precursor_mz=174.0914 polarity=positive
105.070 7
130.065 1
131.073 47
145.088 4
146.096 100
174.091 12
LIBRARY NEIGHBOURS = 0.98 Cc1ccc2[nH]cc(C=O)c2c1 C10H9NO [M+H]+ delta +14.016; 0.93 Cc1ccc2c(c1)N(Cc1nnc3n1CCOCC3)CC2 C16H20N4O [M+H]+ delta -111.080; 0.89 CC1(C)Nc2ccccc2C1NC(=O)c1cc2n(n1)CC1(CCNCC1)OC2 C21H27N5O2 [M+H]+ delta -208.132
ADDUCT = [M+H]+
CANDIDATE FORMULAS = C11H11NO (+0.3 ppm)
FORMULA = C11H11NO
FRAGMENTS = 146.096 C10H12N+, 145.088 C10H11N+, 131.073 C9H9N+
CLASS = Organoheterocyclic compounds / Indoles and derivatives
NP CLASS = Alkaloids > Tryptophan alkaloids > Simple indole alkaloids
SMILES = Cc1cccc2c(C=O)cn(C)c12
NAME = 1,7-dimethyl-1H-indole-3-carbaldehyde
REPORTED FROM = Lyngbya majuscula
INSTRUMENT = Orbitrap ID-X
COLLISION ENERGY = NCE 30%
